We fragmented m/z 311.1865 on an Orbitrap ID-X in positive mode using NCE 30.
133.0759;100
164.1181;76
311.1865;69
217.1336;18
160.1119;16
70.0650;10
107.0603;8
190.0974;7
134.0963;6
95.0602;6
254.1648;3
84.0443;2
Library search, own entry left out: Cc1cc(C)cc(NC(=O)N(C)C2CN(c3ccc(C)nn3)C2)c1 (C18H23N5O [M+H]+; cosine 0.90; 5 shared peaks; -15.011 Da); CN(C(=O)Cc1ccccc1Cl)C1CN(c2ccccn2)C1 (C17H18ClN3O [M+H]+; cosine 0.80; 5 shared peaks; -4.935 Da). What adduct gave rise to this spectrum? [M+H]+. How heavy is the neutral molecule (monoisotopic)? 310.1794. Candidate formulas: C18H22N4O (-0.4 ppm), C10H26N6O3S (+1.7 ppm), C15H31FOS2 (-2.6 ppm), C15H23FN4O2 (-4.1 ppm), C15H28F2O2S (+4.6 ppm); 12 CHNOPSFCl formulas within 5 ppm. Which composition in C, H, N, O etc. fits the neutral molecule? C18H22N4O. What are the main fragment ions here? 217.1336 C13H17N2O+; 190.0974 C10H12N3O+; 164.1181 C9H14N3+; 133.0759 C8H9N2+; 107.0603 C6H7N2+; 95.0602 C5H7N2+; 70.0650 C4H8N+. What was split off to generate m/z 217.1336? C5H6N2. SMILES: Cc1ccc(NC(=O)N(C)C2CN(c3ccccn3)C2)cc1C. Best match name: 1-(3,4-dimethylphenyl)-3-methyl-3-[1-(pyridin-2-yl)azetidin-3-yl]urea.
